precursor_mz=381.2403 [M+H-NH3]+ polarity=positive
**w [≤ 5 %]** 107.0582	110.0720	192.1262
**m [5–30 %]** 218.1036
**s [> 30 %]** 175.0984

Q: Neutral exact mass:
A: 397.2590
Q: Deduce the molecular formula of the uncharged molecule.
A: C21H31N7O
Q: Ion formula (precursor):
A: C21H29N6O+
Q: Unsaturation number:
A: 10
Q: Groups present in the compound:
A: primary amine, urea, imidazole
Q: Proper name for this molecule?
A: 1-[(2-aminoadamantan-2-yl)methyl]-3-[bis(1-methyl-1H-imidazol-2-yl)methyl]urea
Q: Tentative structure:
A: Cn1ccnc1C(NC(=O)NCC1(N)C2CC3CC(C2)CC1C3)c1nccn1C
Q: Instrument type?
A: Bruker timsTOF Pro 2
Q: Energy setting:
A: 40 eV
Q: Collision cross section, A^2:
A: 193.8
